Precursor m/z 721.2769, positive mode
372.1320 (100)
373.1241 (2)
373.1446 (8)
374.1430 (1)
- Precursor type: [2M+Na]+
- Mass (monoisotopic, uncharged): 349.1426
- Write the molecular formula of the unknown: C20H19N3O3
- MS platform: Bruker timsTOF Pro 2
- Collision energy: 20 eV
- Collision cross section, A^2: 255.9
